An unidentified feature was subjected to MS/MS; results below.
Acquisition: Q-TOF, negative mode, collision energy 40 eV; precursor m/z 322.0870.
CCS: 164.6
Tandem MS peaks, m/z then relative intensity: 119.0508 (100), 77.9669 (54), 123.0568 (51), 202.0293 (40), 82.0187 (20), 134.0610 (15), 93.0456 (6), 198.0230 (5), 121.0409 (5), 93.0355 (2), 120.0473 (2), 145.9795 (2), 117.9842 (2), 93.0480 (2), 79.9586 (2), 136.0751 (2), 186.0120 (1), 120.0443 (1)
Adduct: [M-H]-
Formula: C14H17N3O4S
Smiles: C1COc2c(S(=O)(=O)NC(C)c3cccc(O)c3)cnn2C1
